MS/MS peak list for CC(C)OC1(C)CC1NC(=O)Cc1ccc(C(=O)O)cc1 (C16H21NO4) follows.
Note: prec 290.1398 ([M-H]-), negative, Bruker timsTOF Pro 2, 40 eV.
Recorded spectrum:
91.0559 = 100
160.0776 = 25
117.0363 = 8
204.0663 = 5
117.0437 = 3
134.0618 = 3
246.1488 = 3
